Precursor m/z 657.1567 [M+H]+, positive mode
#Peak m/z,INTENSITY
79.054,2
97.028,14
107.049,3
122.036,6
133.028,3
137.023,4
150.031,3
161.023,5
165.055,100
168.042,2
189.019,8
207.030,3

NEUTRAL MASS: 656.1490
FORMULA: C30H28N2O15
FRAGMENTS: 189.019 C10H5O4+; 165.055 C9H9O3+; 122.036 C7H6O2+
GROUPS: carboxylic acid; ester; phenol; methoxy; benzene ring; pyrimidine
SMILES: C=C(Oc1cc(C(=O)OCC2OC(n3ccc(=O)[nH]c3=O)C(OC(C)=O)C2OC(=O)c2c(C)cc(O)cc2OC)ccc1O)C(=O)O
INSTRUMENT: Orbitrap ID-X
COLLISION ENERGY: 60% (normalized)
